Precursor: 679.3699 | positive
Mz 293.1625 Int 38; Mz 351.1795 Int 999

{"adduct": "[2M+Na]+", "formula": "C18H24N4O2", "precursor_ion": "C36H48N8NaO4+", "smiles": "Cc1ccc(C(=O)NC2CCCCC2n2cc(CO)nn2)c(C)c1", "instrument": "Bruker timsTOF Pro 2", "collision_energy": "stepped 20/40/60 eV", "ccs": "258.9"}
